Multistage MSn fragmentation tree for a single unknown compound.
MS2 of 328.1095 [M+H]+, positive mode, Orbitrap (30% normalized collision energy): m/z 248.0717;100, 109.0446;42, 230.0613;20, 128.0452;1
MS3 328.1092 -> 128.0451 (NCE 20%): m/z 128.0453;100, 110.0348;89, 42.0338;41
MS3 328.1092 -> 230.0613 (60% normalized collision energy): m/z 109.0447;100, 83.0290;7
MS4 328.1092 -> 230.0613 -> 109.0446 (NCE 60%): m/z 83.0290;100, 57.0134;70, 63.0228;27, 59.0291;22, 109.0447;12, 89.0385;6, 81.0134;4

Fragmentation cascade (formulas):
C17H15FN3O3+ -(C4H6N2O)-> C13H9FNO2+ -(C6H3NO2)-> C7H6F+
Formula: C17H14FN3O3
Smiles: Cc1cc(NC(=O)c2cccn(Cc3ccccc3F)c2=O)no1
